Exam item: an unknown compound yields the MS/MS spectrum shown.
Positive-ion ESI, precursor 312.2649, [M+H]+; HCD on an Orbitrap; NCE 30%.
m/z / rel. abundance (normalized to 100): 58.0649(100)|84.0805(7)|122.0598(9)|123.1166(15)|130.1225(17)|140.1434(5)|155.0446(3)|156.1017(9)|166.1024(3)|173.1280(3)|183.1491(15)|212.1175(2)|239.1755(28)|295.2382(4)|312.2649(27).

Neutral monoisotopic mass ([M+H]+): 312.2649 - 1.0073 = 311.2576 Da
Result: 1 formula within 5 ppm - C17H33N3O2, +1.1 ppm, RDBE 3.
How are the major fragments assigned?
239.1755 C13H23N2O2+, loss of C4H11N
183.1491 C10H19N2O+, loss of C7H15NO
130.1225 C7H16NO+, loss of C10H18N2O
123.1166 C9H15+, loss of C8H19N3O2
58.0649 C3H8N+, loss of C14H26N2O2
Possible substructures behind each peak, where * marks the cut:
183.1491 *C(=O)NC1CC(C)(C)NC(C)(C)C1
130.1225 *N1CC(C)OC(C)(C)C1
Record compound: 2,2,6-trimethyl-N-(2,2,6,6-tetramethylpiperidin-4-yl)morpholine-4-carboxamide [C17H33N3O2] CC1CN(C(=O)NC2CC(C)(C)NC(C)(C)C2)CC(C)(C)O1
